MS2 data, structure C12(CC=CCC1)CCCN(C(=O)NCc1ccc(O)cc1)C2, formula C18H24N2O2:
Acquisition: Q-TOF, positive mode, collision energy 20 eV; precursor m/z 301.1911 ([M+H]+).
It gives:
178.1228 100
301.1913 52
195.1494 34
107.0495 13
152.1437 12
207.1493 4
Ion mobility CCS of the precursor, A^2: 173.7
